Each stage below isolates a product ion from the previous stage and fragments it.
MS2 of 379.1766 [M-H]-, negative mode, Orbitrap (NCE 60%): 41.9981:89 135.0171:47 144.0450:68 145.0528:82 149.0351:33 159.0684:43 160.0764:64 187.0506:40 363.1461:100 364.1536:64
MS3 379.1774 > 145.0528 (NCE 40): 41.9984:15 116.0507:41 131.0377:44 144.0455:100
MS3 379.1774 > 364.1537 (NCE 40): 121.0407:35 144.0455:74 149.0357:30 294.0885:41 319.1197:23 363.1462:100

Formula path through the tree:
C21H23N4O3- -(CH3)-> C20H20N4O3-
{"formula": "C21H24N4O3", "smiles": "CC1(C)C(=O)Nc2cc(C(=O)NCc3cccc(N4CCOCC4)n3)ccc21"}
